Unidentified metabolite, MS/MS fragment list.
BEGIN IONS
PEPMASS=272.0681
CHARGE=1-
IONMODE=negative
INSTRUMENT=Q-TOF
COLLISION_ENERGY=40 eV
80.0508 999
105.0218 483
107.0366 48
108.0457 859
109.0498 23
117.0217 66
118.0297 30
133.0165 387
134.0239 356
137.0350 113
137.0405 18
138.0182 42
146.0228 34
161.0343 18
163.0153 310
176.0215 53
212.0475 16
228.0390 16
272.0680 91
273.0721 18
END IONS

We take [M-H]-, so the intact neutral weighs 272.0681 + 1.0073 = 273.0754 Da.
30 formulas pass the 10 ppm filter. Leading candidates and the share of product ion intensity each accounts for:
C13H11N3O4 +1.5 ppm, 100%
C10H12FN3O5 -2.6 ppm, 100%
C8H12ClN7O2 +4.7 ppm, 97%
C6H16FN5O2S2 +8.9 ppm, 95%
Tie-break: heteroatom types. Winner C13H11N3O4 (+1.5 ppm, RDBE 10); runner-up C10H12FN3O5 needs more element kinds.
Formulas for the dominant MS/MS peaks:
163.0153 C7H3N2O3-, loss of C6H7NO
137.0350 C6H5N2O2-, loss of C7H5NO2
134.0239 C7H4NO2-, loss of C6H6N2O2
133.0165 C7H3NO2-, loss of C6H7N2O2
117.0217 C7H3NO-, loss of C6H7N2O3
108.0457 C6H6NO-, loss of C7H4N2O3
105.0218 C6H3NO-, loss of C7H7N2O3
80.0508 C5H6N-, loss of C8H4N2O4
Substructure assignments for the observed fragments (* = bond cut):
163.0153 *C(=O)Nc1ccc([N+](=O)[O-])cc1
137.0350 *Nc1ccc([N+](=O)[O-])cc1
134.0239 *C(=O)c1ccn(C)c(=O)c1
117.0217 *C(=O)Nc1ccc(*)cc1
This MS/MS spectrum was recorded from Cn1ccc(C(=O)Nc2ccc([N+](=O)[O-])cc2)cc1=O, which has the formula C13H11N3O4.
